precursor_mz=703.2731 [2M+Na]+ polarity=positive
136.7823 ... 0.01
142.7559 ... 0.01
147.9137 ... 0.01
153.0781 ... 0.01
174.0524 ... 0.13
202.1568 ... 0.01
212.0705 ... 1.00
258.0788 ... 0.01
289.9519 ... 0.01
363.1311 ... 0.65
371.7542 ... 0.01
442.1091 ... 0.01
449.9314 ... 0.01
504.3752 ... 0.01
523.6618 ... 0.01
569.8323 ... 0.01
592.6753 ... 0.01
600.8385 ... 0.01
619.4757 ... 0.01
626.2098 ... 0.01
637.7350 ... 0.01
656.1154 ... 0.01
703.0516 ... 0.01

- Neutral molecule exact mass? 340.1423
- What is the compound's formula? C19H20N2O4
- Calculate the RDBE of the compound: 11
- Annotated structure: NC(=O)c1cccc(COC(=O)c2cc3c([nH]c2=O)CCCCC3)c1
- Instrument: Bruker timsTOF Pro 2
- CE: 60 eV
- CCS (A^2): 265.1
